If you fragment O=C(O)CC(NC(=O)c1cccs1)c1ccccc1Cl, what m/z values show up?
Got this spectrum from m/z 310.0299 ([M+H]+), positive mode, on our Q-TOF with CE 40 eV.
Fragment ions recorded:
S, > 30 %: [110.990 [C5H3OS+]]
M, 5–30 %: [165.011 [C9H6ClO+], 141.011, 140.027 [C7H7ClN+], 137.016 [C8H6Cl+], 128.017 [C5H6NOS+], 113.016 [C6H6Cl+]]
W, ≤ 5 %: [85.012 [C4H5S+], 77.039 [C6H5+]]
CCS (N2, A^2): 165.1
